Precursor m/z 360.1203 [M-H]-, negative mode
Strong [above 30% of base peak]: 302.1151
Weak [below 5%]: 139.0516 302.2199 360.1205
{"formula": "C17H19N3O6", "groups": "carboxylic acid, amide, imide, urea, benzene ring, piperazine", "smiles": "CCN1C(=O)C2CN(C(=O)c3ccc(OCC(=O)O)cc3)CCN2C1=O", "instrument": "Bruker timsTOF Pro 2", "collision_energy": "20 eV", "ccs": "197.9"}
